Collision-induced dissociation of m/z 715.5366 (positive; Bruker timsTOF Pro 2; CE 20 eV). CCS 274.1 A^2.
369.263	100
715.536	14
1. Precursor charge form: [2M+Na]+
2. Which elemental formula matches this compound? C20H34N4O
